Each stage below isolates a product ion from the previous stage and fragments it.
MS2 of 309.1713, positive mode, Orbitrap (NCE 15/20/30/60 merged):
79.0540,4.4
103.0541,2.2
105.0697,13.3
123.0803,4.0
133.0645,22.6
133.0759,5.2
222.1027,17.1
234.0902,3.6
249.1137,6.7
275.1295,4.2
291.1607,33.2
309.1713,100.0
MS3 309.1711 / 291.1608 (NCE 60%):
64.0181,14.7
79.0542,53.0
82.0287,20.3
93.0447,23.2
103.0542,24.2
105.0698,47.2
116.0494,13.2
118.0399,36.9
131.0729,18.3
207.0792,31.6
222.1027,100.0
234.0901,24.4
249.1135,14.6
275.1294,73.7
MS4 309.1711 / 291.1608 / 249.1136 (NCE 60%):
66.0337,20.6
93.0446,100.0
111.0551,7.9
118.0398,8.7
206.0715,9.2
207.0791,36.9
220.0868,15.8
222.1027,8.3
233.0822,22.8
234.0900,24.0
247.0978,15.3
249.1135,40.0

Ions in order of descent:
C18H21N4O+, minus H2O gives C18H19N4+, minus C3H6 gives C15H13N4+
Which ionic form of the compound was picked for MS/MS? [M+H]+
Which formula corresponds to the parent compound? C18H20N4O
SMILES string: Cc1ccc(C(=O)Nc2cccn3nc(C(C)C)nc23)cc1C
Substance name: 3,4-DIMETHYL-N-[2-(PROPAN-2-YL)-[1,2,4]TRIAZOLO[1,5-A]PYRIDIN-8-YL]BENZAMIDE
